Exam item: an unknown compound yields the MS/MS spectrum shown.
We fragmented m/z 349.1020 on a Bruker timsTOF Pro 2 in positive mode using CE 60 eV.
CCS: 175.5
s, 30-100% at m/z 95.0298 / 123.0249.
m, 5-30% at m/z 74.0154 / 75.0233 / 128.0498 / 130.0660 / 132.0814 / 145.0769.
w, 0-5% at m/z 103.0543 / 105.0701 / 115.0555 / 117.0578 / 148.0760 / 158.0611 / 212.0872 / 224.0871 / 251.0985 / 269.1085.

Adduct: [M+H]+
Neutral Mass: 348.0944
Formula: C17H17FN2O3S
Rdbe: 10
Groups: amide, sulfonamide, benzene ring, aryl fluoride
Smiles: O=S(C)(=O)N1CCc2c(cccc2NC(=O)c2ccc(F)cc2)C1
Name: 4-fluoro-N-(2-methanesulfonyl-1,2,3,4-tetrahydroisoquinolin-5-yl)benzamide
